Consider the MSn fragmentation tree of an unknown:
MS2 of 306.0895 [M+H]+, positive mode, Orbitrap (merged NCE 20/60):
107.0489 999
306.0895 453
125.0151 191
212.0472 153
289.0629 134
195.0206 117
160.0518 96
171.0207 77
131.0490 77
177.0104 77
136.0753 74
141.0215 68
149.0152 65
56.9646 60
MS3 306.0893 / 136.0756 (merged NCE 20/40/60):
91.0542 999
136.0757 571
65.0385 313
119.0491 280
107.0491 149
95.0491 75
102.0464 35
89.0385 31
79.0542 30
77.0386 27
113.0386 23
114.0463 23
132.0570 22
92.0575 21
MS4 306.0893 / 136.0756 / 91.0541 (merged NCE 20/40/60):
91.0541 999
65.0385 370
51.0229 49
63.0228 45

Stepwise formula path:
C16H17ClNO3+, minus C8H7ClO2 gives C8H10NO+, minus CH3NO gives C7H7+
- Which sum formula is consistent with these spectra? C16H16ClNO3
- Annotation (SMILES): Oc1ccc(C2CNCCc3c2cc(O)c(O)c3Cl)cc1
- Name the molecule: fenoldopam
